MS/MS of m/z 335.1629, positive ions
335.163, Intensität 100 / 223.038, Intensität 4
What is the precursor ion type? [M+H]+
Provide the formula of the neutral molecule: C17H23ClN4O
Write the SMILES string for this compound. CC(C)(C)CC(C)(C)NC(=O)c1cc(-n2cnnc2)ccc1Cl
What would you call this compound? 2-chloro-N-(1,1,3,3-tetramethylbutyl)-5-(4H-1,2,4-triazol-4-yl)benzamide
Instrument: Orbitrap ID-X
Collision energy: NCE 20%
